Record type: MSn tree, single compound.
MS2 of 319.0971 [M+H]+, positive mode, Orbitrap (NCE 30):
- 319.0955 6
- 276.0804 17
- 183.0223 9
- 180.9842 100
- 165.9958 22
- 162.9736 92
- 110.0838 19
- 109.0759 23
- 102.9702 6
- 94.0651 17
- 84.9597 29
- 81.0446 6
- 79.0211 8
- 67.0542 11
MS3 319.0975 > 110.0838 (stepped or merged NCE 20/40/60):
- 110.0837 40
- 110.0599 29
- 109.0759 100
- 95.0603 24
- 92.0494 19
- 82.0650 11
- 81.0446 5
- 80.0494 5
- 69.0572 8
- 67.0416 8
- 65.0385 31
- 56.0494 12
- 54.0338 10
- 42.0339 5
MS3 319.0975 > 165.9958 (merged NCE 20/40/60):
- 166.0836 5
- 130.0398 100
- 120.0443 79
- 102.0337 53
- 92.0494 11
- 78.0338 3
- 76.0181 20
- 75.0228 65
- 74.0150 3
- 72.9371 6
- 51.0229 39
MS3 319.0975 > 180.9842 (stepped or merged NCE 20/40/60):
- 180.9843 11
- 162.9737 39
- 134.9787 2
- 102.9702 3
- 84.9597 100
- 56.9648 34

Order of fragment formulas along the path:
C13H15N6O2S+ -(C6H11N5)-> C7H4NO2S+
1. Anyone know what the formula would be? C13H14N6O2S
2. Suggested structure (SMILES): N#Cc1ccc(S(=O)(=O)NC2CCc3nnnn3CC2)cc1
